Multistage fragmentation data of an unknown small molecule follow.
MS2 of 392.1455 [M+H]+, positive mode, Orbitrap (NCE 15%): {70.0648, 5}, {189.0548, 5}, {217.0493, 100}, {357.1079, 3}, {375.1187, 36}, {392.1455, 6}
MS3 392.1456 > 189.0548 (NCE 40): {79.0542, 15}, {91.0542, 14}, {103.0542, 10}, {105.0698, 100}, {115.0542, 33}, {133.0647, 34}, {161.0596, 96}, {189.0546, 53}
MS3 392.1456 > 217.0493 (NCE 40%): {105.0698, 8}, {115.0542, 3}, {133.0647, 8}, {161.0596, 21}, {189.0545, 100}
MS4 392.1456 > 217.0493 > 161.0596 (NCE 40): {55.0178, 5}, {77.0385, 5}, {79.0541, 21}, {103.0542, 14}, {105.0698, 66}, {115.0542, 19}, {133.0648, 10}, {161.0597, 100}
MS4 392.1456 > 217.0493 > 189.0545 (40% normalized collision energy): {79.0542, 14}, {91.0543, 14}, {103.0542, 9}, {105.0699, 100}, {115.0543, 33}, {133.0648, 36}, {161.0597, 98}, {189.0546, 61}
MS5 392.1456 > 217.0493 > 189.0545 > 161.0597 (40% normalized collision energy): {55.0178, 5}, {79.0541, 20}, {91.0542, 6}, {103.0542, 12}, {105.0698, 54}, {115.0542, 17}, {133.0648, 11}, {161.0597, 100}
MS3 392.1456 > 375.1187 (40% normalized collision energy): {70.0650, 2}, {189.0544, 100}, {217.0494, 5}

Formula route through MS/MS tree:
C18H22N3O7+ -(C7H13N3O4)-> C11H9O3+
C18H22N3O7+ -(C6H13N3O3)-> C12H9O4+ -(C2O2)-> C10H9O2+
C18H22N3O7+ -(C6H13N3O3)-> C12H9O4+ -(CO)-> C11H9O3+ -(CO)-> C10H9O2+
C18H22N3O7+ -(H3N)-> C18H19N2O7+
Question: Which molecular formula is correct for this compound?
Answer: C18H21N3O7
Question: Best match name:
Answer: EiM07-20341
Question: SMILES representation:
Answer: C(=O)(Cc1c(C)c2ccc(O)cc2oc1=O)NC(CCCNC(N)=O)C(=O)O
